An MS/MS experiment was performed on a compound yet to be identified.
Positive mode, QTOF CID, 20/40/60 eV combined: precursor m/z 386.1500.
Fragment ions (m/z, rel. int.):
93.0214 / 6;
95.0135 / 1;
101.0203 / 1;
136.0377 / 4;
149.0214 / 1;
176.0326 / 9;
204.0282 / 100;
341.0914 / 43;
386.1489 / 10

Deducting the [M+H]+ adduct from the precursor gives 386.1500 - 1.0073 = 385.1427 Da.
10 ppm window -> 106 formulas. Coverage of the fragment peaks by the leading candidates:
C15H20F5N3O3 +0.6 ppm, 100%
C13H17F2N9O3 +1.3 ppm, 100%
C18H19F4N3O2 +3.6 ppm, 100%
Candidates C18H19F4N3O2 and C15H20F5N3O3 share identical fragment coverage; final call C18H19F4N3O2 (+3.6 ppm, RDBE 9).
Annotated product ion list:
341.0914 C16H13F4N2O2+, loss of dimethylamine or ethylamine (C2H7N)
204.0282 C8H5F3NO2+, loss of C10H15FN2
93.0214 C5H3NO+, loss of C13H17F4N2O
Which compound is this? N-[2-(dimethylamino)-2-(3-fluorophenyl)ethyl]-6-(2,2,2-trifluoroethoxy)pyridine-3-carboxamide, C18H19F4N3O2, SMILES CN(C)C(CNC(=O)c1ccc(OCC(F)(F)F)nc1)c1cccc(F)c1.
